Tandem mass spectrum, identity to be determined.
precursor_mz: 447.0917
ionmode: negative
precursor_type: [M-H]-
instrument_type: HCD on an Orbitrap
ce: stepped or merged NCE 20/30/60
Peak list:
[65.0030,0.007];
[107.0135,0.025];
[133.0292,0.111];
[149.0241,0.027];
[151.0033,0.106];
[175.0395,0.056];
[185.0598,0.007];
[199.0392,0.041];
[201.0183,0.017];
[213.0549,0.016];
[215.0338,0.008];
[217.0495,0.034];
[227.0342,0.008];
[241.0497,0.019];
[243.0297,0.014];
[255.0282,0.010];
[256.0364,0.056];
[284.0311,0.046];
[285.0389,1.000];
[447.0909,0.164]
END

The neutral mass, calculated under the [M-H]- assumption, is 447.0917 + 1.0073 = 448.0990 Da.
Mass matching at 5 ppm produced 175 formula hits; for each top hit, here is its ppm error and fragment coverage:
C20H23F3O4S2 0.0 ppm, 100%
C18H12N10O5 -0.5 ppm, 100%
C21H20O11 -3.5 ppm, 100%
Candidate C21H20O11 preferred (-3.5 ppm, RDBE 12); candidates such as C18H12N10O5 achieve the same coverage only with more heteroatom kinds.
Fragment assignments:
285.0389 C15H9O6-, loss of an anhydrohexose (C6H10O5)
256.0364 C14H8O5-, loss of C7H11O6
175.0395 C10H7O3-, loss of C11H12O8
151.0033 C7H3O4-, loss of C14H16O7; flavonoid A-ring RDA ion (1,3A-)
133.0292 C8H5O2-, loss of C13H14O9
Taken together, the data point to luteolin-4'-o-glucoside (C21H20O11; O=c1cc(-c2ccc(OC3OC(CO)C(O)C(O)C3O)c(O)c2)oc2cc(O)cc(O)c12).
Is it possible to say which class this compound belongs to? Phenylpropanoids and polyketides > Flavonoids > Flavonoid glycosides
Which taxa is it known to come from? Punica granatum, Pseudognaphalium affine, Phillyrea latifolia and 8 more
